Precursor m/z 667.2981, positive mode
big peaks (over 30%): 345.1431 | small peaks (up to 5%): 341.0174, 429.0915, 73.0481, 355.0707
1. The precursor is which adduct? [2M+Na]+
2. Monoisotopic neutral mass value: 322.1542
3. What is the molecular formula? C17H18N6O
4. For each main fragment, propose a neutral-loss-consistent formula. 345.1431 C17H18N6NaO+
5. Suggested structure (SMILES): c1(C(=O)N2CCCC(c3nnc[nH]3)C2)ccnn1-c1ccccc1
6. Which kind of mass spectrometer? Bruker timsTOF Pro 2
7. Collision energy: 20/40/60 eV combined
8. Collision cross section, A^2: 237.4
